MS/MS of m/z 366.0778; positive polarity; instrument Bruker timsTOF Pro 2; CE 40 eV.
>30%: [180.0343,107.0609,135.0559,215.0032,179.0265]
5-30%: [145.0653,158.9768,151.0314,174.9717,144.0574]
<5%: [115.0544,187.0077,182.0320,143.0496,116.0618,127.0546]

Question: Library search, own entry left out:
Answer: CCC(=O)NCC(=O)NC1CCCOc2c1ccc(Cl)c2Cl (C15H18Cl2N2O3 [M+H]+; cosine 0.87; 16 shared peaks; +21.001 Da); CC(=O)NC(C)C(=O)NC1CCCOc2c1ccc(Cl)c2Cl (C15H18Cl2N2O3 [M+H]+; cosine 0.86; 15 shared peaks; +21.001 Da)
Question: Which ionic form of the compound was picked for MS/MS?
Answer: [M+H]+
Question: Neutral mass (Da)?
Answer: 365.0698
Question: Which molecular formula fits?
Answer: C17H17Cl2N3O2
Question: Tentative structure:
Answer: C1(NC(=O)CCc2ccncn2)CCCOc2c1ccc(Cl)c2Cl
